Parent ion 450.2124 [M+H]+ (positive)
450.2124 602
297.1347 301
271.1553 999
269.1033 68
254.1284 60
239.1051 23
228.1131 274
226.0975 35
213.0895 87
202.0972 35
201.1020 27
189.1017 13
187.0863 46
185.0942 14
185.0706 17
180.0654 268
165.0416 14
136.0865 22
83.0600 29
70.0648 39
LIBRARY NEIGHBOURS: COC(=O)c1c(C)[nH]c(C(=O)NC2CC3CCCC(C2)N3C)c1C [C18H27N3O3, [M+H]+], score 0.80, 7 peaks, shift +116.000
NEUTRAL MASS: 449.2063
CANDIDATE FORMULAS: C20H31F3N3O3P (-0.9 ppm), C24H27N5O4 (-2.6 ppm), C22H26F3N5O2 (+2.8 ppm), C14H36N5O7PS (-4.9 ppm); 72 CHNOPSFCl formulas within 5 ppm
FORMULA: C24H27N5O4
GROUPS: methoxy; urea; benzene ring; piperazine
SMILES: COc1ccc(-c2ccc(N3CCN(C(=O)Nc4cc(OC)cc(OC)c4)CC3)nn2)cc1
INSTRUMENT: Orbitrap ID-X
COLLISION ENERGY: NCE 20/30/60 merged
